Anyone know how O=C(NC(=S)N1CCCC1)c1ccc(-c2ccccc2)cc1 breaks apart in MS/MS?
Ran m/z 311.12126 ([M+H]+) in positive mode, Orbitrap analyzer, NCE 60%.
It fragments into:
114.03680   1.000 <C5H8NS+> / 71.98986   0.511 <C2H2NS+> / 153.06950   0.507 <C12H9+> / 181.06450   0.499 <C13H9O+> / 55.05395   0.290 <C4H7+> / 152.06163   0.166 <C12H8+> / 72.08036   0.038 <C4H10N+> / 171.08025   0.031
